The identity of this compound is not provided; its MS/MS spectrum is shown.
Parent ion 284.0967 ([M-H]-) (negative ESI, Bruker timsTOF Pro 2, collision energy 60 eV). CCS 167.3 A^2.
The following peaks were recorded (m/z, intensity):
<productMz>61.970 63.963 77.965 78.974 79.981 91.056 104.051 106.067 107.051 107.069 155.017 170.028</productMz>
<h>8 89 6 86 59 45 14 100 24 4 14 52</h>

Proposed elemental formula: C13H19NO4S. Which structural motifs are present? carboxylic acid, sulfonamide, benzene ring. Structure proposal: c1(C)ccc(S(=O)(=O)NC(CC(C)C)C(=O)O)cc1.
